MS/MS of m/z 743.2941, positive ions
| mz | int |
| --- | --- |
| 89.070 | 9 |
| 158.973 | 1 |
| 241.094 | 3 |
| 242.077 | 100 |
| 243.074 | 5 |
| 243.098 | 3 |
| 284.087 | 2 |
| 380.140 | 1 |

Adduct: [2M+H]+
Formula: C20H19F2N3O2
Smiles: CNC(=O)CNC(=O)CCc1c(-c2ccc(F)cc2)[nH]c2ccc(F)cc12
Instrument: Bruker timsTOF Pro 2
Collision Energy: 60 eV
Ccs: 255.7
